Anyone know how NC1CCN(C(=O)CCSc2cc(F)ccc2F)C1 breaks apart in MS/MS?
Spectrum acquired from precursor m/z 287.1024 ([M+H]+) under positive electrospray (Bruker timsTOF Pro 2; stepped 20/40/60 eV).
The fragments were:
70.066 / 0.09 C4H8N+
87.092 / 0.25 C4H11N2+
101.020 / 0.14
127.036 / 0.02
140.043 / 0.03
141.103 / 0.12 C7H13N2O+
144.993 / 0.32 C6H3F2S+
159.008 / 0.07 C7H5F2S+
171.008 / 0.06 C8H5F2S+
173.024 / 0.28 C8H7F2S+
287.103 / 1.00 C13H17F2N2OS+
CCS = 161.7
